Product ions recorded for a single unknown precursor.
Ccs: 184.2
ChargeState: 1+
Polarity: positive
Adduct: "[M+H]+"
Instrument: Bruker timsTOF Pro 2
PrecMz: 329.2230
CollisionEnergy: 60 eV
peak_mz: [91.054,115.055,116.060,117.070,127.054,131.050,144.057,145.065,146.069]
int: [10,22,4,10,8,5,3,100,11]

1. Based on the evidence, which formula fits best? C20H28N2O2
2. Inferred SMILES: CCCCc1oc2ccccc2c1CN1CCC(NC(C)=O)CC1
3. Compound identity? N-{1-[(2-butyl-1-benzofuran-3-yl)methyl]piperidin-4-yl}acetamide
